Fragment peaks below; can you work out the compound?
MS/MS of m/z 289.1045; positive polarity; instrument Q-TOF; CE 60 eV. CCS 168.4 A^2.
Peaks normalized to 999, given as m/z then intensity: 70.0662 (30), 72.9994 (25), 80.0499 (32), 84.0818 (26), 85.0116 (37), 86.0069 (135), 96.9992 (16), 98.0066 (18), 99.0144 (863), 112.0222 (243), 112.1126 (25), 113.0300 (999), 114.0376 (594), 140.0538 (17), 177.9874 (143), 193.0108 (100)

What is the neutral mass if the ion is [M+H]+? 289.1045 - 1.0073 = 288.0972 Da.
We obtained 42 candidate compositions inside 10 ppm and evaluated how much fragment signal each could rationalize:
C10H14F2N6S +1.2 ppm, 96%
C12H20N2O2S2 +2.1 ppm, 100%
C8H16F3N4O2P +3.2 ppm, 95%
C7H12F4N6O2 +5.0 ppm, 94%
Consensus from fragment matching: C12H20N2O2S2 (+2.1 ppm error, RDBE 4).
Fragment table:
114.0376 C5H8NS+, loss of C7H13NO2S
113.0300 C5H7NS+, loss of C7H14NO2S
112.0222 C5H6NS+, loss of C7H15NO2S
99.0144 C4H5NS+, loss of C8H16NO2S
86.0069 C3H4NS+, loss of C9H17NO2S
We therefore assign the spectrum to CCc1ncc(S(=O)(=O)N2CCCCC(C)C2)s1, a compound of formula C12H20N2O2S2.
WARNING: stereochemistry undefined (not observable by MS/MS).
